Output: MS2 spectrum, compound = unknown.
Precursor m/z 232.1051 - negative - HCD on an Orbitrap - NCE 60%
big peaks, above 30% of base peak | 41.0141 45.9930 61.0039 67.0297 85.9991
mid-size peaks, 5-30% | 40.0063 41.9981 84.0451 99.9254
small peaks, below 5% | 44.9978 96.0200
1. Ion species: [M-H]-
2. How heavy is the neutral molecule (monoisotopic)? 233.1124
3. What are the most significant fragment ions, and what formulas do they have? 85.9991 CN3O2-, 67.0297 C3H3N2-, 61.0039 HN2O2-
4. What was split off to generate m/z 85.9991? C6H14N2O2
5. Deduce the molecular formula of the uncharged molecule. C7H15N5O4
6. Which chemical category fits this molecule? Amino acids, peptides, and analogues
7. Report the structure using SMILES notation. COC(=O)C(N)CCCN=C(N)N[N+](=O)[O-]
8. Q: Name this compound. methyl (2S)-2-amino-5-[(N-nitrocarbamimidoyl)amino]pentanoate
